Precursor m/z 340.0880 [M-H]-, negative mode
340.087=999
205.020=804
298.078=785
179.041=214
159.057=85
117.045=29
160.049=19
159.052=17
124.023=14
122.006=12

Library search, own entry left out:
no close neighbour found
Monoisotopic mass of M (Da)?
341.0946
Formula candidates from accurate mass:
C9H20F4N3O2PS (+0.8 ppm), C16H15N5O2S (+1.8 ppm), C8H20ClN9S2 (-5.5 ppm); 81 CHNOPSFCl formulas within 10 ppm
Composition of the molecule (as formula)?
C16H15N5O2S
Annotated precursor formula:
C16H14N5O2S-
Substructures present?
amide; benzene ring; thiophene
Structure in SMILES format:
CC(=O)Nc1cccc(C(=O)Nc2nnc(-c3sccc3C)[nH]2)c1
Instrument:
Bruker timsTOF Pro 2
CE:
stepped 20/40/60 eV
Collision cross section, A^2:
182.4
